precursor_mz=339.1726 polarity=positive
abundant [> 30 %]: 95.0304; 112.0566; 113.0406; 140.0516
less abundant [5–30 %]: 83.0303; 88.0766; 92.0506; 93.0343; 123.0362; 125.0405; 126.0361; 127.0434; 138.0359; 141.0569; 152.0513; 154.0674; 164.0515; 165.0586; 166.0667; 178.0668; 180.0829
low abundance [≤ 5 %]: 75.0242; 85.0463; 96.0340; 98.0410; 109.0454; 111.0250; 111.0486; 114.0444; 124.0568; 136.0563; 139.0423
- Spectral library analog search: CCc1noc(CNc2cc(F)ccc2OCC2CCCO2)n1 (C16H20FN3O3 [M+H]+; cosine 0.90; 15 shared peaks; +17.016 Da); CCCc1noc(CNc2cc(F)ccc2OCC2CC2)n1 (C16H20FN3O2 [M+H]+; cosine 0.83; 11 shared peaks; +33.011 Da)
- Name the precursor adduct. [M+H]+
- Suggest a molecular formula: C17H23FN2O4
- Propose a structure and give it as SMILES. O=C(CNc1cc(F)ccc1OCC1CCCO1)N1CCOCC1
- Instrument: Bruker timsTOF Pro 2
- Which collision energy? 60 eV
- CCS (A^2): 181.4
